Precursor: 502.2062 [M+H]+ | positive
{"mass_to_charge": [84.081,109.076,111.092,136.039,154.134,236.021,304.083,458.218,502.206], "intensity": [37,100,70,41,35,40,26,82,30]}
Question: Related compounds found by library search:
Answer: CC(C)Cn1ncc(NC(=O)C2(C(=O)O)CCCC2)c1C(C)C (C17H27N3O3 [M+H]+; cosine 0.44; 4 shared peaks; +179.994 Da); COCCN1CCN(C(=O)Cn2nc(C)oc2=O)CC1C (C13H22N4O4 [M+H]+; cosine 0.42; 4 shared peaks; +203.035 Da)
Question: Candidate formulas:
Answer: C25H26F3N5O3 (+0.3 ppm), C16H33Cl2N9O5 (+1.5 ppm), C26H31NO9 (-1.9 ppm); 138 CHNOPSFCl formulas within 5 ppm
Question: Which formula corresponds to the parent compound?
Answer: C25H26F3N5O3
Question: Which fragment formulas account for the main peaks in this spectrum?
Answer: 458.218 C24H27F3N5O+
Question: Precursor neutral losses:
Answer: CO2 (carbon dioxide) to 458.218
Question: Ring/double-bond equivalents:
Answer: 14
Question: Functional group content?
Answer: carboxylic acid, amide, benzene ring, pyrimidine, trifluoromethyl
Question: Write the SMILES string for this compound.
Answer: CN(C)c1nc(Cc2ccc(NC(=O)c3ccc(C(F)(F)F)cc3)cc2)nc(N(C)C)c1CC(=O)O
Question: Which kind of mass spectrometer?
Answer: Orbitrap ID-X
Question: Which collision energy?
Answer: NCE 45%
